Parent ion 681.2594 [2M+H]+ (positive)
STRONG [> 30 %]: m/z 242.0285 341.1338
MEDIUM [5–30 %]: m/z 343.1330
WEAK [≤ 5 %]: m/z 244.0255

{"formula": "C16H21FN2O3S", "fragments": "242.0285 C10H9FNO3S+", "smiles": "C=C(C)CN(CC)C(=O)c1ccc(F)c(S(=O)(=O)NC2CC2)c1", "instrument": "Bruker timsTOF Pro 2", "collision_energy": "40 eV", "ccs": "247.6"}
